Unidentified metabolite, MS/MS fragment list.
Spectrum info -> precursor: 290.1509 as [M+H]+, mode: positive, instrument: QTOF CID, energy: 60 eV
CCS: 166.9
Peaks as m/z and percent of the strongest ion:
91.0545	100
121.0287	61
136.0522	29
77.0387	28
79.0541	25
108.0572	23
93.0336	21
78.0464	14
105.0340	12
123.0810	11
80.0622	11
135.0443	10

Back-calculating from [M+H]+, 290.1509 - 1.0073 yields a neutral mass of 289.1436 Da.
Q: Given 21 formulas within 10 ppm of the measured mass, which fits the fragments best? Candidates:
C8H19N9OS +1.0 ppm, 100%
C15H19N3O3 +3.4 ppm, 100%
C9H20N7O2P +7.0 ppm, 100%
C8H16FN9O2 +8.7 ppm, 100%
Tie-break: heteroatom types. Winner C15H19N3O3 (+3.4 ppm, RDBE 8); runner-up C8H19N9OS needs more element kinds.
Major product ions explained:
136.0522 C6H6N3O+, loss of C9H14O2
108.0572 C5H6N3+, loss of C10H14O3
105.0340 C7H5O+, loss of C8H15N3O2; benzoyl
91.0545 C7H7+, loss of C8H13N3O3
77.0387 C6H5+, loss of C9H15N3O3; phenyl
The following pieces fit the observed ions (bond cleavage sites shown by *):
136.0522 *C(=O)N(C)c1cnn(C)c1
108.0572 *N(C)c1cnn(C)c1
Pretty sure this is COc1cc(C(=O)N(C)c2cnn(C)c2)cc(OC)c1C - formula checks out as C15H19N3O3.
